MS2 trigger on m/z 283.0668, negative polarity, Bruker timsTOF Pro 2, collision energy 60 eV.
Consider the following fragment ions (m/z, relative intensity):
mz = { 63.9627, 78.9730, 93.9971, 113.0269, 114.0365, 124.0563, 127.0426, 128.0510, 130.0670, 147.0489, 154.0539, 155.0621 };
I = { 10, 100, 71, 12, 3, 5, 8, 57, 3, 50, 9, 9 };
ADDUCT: [M-H]-
FORMULA: C11H13FN4O2S
SMILES: Cc1cccc(F)c1-n1cc(CNS(C)(=O)=O)nn1
